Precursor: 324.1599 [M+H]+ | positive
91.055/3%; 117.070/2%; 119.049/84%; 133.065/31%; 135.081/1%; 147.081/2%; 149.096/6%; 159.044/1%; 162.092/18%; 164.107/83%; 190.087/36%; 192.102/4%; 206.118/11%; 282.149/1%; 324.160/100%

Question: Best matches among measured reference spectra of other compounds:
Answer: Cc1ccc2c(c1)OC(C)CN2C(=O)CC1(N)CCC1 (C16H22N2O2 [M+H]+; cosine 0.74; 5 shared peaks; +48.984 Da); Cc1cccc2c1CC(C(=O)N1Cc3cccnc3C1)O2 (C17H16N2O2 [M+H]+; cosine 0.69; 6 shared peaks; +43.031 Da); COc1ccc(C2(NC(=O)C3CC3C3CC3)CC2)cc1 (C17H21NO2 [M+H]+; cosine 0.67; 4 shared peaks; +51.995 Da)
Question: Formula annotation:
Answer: C20H21NO3
Question: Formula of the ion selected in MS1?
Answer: C20H22NO3+
Question: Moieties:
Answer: amide; methoxy; benzene ring
Question: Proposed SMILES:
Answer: C(=O)(CC1OCc2ccccc21)N1CCc2cc(OC)ccc2C1
Question: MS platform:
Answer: Bruker timsTOF Pro 2
Question: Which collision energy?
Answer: 20 eV
Question: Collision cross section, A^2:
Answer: 178.4
